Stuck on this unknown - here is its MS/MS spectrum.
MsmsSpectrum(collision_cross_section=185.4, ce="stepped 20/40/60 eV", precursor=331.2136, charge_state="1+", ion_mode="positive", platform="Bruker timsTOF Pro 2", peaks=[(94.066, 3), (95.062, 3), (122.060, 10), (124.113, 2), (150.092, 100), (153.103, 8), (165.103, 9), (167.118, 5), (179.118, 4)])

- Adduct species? [M+H]+
- Calc. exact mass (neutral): 330.2056
- Which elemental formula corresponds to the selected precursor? C18H27N4O2+
- Interpret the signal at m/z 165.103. C9H13N2O+
- Anyone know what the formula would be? C18H26N4O2
- Count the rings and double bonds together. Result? 8
- Substructure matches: amide; pyrazole
- Deduced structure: CCn1c(C)cc(C(=O)NCC2CCOC2c2cnn(C)c2)c1C
- Common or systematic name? rac-1-ethyl-2,5-dimethyl-N-{[(2R,3S)-2-(1-methyl-1H-pyrazol-4-yl)oxolan-3-yl]methyl}-1H-pyrrole-3-carboxamide
